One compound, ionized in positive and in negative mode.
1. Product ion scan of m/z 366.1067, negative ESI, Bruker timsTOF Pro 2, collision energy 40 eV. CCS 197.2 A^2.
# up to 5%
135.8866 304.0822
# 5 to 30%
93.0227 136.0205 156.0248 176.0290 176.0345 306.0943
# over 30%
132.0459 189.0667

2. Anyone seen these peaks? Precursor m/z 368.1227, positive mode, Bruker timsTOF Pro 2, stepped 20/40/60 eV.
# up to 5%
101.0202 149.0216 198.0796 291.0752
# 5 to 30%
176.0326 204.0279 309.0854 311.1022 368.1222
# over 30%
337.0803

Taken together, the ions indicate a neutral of 367.1140 from 366.1067 as [M-H]-; 367.1154 from 368.1227 as [M+H]+.
1. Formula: C17H16F3N3O3
2. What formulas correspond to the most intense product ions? from the [M+H]+ precursor, 337.0803 C16H12F3N2O3+, 311.1022 C15H14F3N2O2+, 309.0854 C15H12F3N2O2+, 204.0279 C8H5F3NO2+, 176.0326 C7H5F3NO+
3. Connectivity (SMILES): CNC(=O)c1ccc(C)c(NC(=O)c2ccnc(OCC(F)(F)F)c2)c1
